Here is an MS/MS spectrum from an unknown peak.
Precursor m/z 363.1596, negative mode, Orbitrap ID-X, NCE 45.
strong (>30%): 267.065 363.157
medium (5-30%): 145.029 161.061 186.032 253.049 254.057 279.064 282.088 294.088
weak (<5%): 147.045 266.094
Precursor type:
[M-H]-
MolecularFormula:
C23H24O4
Predicted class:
Benzene and substituted derivatives / Benzophenones
Write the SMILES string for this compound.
c1(C(=O)c2ccccc2)c(O)cc2c3c1OC(C)(C)C1CCC(C)(CC31)O2
Any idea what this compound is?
Clusiacitran A
In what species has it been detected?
Clusia multiflora
